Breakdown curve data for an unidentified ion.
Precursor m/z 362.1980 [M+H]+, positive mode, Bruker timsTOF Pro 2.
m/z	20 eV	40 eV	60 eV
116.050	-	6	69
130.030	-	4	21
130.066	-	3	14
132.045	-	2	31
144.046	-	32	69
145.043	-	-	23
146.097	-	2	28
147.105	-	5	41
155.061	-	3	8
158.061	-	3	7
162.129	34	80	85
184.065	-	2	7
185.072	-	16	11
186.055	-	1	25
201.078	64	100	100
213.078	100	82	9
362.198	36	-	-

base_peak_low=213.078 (C11H9N4O+); base_peak_high=201.078 (C10H9N4O+)
Q: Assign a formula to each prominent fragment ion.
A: 213.078 C11H9N4O+; 201.078 C10H9N4O+; 186.055 C9H6N4O+; 162.129 C11H16N+; 147.105 C10H13N+; 146.097 C10H12N+; 130.066 C9H8N+; 116.050 C8H6N+
Q: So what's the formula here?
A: C21H23N5O
Q: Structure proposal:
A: CCc1ccc(NCc2nnc3n(C)c(=O)c4ccccc4n23)cc1CC
Q: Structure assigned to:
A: 1-{[(3,4-diethylphenyl)amino]methyl}-4-methyl-4H,5H-[1,2,4]triazolo[4,3-a]quinazolin-5-one
